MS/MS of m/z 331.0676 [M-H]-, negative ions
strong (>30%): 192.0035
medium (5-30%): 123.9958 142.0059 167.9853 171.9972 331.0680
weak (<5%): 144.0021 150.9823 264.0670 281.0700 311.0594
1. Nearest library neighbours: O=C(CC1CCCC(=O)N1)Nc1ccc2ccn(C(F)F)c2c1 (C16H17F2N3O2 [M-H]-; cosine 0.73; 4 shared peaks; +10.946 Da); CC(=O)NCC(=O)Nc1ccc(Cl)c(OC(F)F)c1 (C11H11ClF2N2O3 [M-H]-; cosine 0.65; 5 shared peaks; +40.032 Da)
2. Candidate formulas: C14H15ClF2N2O3 (+2.9 ppm), C8H16ClF2N6O2P (+6.0 ppm), C13H17ClN2O6 (-7.9 ppm), C14H18Cl2F4 (+8.2 ppm); 90 CHNOPSFCl formulas within 10 ppm
3. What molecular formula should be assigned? C14H15ClF2N2O3
4. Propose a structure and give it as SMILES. O=C(CN1CCCCC1=O)Nc1ccc(Cl)c(OC(F)F)c1
5. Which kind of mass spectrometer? Bruker timsTOF Pro 2
6. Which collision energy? 40 eV
